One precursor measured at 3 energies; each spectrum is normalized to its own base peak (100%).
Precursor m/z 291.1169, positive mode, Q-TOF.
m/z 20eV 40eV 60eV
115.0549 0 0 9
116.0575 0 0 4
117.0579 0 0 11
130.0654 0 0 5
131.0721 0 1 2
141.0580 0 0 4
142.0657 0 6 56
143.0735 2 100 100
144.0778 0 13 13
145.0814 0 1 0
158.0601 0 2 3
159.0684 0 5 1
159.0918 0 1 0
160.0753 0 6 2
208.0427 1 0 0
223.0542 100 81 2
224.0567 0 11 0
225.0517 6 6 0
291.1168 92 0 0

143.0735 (C10H9N+) becomes the base peak at high energy, while 223.0542 (C10H11N2O2S+) holds that role at low energy.
adduct: [M+H]+
fragments: 223.0542 C10H11N2O2S+; 143.0735 C10H9N+; 142.0657 C10H8N+
formula: C15H18N2O2S
smiles: Cc1ccc(S(=O)(=O)NC(C)C2CC2)c2cccnc12
name: N-(1-cyclopropylethyl)-8-methylquinoline-5-sulfonamide
